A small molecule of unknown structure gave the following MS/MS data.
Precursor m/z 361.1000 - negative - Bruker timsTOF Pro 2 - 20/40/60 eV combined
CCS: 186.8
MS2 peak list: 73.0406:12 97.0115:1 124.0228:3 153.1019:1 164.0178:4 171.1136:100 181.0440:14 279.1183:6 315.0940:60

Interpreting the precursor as [M+HCOO]- gives M = 361.1000 - 44.9982, i.e. 316.1018 Da.
Of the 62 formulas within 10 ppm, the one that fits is C14H21ClN2O2S (+1.8 ppm, RDBE 5).
Fragments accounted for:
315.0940 C14H20ClN2O2S-, loss of formic acid from the adduct (CH2O2)
279.1183 C14H19N2O2S-, loss of CH3ClO2
181.0440 C8H9N2OS-, loss of C7H13ClO3
171.1136 C8H15N2O2-, loss of C7H7ClO2S
73.0406 C2H5N2O-, loss of C13H17ClO3S
Here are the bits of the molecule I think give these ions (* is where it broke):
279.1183 *c1ccc(CCNC(=O)CNC(=O)CC(C)(C)C)s1
181.0440 *NCC(=O)NCCc1ccc(*)s1
171.1136 *NC(=O)CNC(=O)CC(C)(C)C
73.0406 *NCC(=O)N*
Structure: CC(C)(C)CC(=O)NCC(=O)NCCc1ccc(Cl)s1 (C14H21ClN2O2S).
